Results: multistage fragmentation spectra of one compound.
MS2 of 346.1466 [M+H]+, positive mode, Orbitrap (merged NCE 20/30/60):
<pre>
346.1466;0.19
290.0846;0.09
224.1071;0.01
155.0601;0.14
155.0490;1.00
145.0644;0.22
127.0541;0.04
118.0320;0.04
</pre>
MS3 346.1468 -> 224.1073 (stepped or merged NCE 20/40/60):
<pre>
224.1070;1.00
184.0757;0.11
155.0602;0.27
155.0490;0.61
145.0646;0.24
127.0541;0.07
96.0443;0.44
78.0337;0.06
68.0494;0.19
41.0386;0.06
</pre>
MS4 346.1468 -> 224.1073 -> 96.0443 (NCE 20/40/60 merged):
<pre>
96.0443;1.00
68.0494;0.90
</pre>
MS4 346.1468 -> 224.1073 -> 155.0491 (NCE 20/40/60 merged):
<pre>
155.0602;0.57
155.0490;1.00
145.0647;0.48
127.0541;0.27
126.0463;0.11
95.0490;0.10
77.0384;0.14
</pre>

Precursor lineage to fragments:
C19H24NO3S+ -(C4H10O2S)-> C15H14NO+ -(C10H8)-> C5H6NO+
C19H24NO3S+ -(C4H10O2S)-> C15H14NO+ -(C4H7N)-> C11H7O+
formula	C19H23NO3S
smiles	CC(C)(C)S(=O)(=O)C1CCN(C(=O)c2ccc3ccccc3c2)C1
